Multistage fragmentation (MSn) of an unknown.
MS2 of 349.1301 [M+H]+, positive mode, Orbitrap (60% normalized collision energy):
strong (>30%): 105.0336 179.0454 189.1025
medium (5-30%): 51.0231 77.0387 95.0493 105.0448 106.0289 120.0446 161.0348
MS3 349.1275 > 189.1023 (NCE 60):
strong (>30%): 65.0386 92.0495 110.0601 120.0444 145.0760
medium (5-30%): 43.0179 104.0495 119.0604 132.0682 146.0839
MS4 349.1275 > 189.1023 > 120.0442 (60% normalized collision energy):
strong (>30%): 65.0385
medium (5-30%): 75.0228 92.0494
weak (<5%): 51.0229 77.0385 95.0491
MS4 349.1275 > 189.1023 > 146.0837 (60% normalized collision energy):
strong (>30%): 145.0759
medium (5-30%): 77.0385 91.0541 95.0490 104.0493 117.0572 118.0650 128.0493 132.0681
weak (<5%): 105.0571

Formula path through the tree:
C19H17N4O3+ -(C8H4N2O2)-> C11H13N2O+ -(C4H7N)-> C7H6NO+
C19H17N4O3+ -(C8H4N2O2)-> C11H13N2O+ -(C2H3O)-> C9H10N2+
FORMULA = C19H16N4O3
SMILES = Cc1nc(-c2cccc(NC(=O)c3cc(-c4ccco4)[nH]n3)c2)oc1C
